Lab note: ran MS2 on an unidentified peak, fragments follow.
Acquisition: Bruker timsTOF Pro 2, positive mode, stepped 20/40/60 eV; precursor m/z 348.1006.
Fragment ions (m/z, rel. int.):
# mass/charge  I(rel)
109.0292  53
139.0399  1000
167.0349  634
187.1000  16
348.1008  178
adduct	[M+H]+
neutral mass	347.0924
formula	C18H18ClNO4
smiles	Cc1occc(=O)c1OCC(=O)N1CCCCc2cc(Cl)ccc21
